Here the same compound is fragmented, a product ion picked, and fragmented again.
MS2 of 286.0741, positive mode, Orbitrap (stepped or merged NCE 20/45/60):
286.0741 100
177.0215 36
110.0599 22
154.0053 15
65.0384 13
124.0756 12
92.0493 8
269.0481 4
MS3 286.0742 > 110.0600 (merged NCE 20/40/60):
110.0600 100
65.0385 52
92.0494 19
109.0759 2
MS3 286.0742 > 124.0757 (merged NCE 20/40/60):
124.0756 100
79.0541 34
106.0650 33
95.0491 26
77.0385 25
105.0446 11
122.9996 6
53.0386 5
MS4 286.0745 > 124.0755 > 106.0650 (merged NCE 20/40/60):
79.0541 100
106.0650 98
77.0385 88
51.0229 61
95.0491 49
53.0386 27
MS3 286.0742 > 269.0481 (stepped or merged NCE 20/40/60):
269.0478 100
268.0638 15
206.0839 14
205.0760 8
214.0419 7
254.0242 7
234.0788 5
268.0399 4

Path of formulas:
C15H13ClN3O+ -(H3N)-> C15H10ClN2O+
ADDUCT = [M+H]+
FORMULA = C15H12ClN3O
SMILES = Cc1ccc(-n2c(C)nc3cc(Cl)ccc3c2=O)nc1
